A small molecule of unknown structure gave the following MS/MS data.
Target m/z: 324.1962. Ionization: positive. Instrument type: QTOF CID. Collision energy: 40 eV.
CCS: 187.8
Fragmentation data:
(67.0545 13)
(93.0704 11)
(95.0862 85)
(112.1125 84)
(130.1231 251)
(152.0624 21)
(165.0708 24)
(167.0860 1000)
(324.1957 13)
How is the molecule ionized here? [M+H]+. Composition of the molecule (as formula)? C21H25NO2. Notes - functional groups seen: amide, alcohol, benzene ring, piperidine. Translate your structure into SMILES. CC1CC(CO)CCN1C(=O)Cc1ccc(-c2ccccc2)cc1.
